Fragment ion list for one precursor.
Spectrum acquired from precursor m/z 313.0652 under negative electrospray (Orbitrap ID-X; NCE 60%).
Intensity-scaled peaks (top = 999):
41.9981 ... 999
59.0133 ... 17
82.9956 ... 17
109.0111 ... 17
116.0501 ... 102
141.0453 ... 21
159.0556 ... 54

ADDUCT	[M-H]-
NEUTRAL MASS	314.0725
PRECURSOR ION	C16H13N2O3S-
FORMULA	C16H14N2O3S
RDBE	11
SMILES	N(C(=O)c1ccc2cc[nH]c2c1)C(CC(=O)O)c1cccs1
NAME	3-[(1H-indol-6-yl)formamido]-3-(thiophen-2-yl)propanoic acid
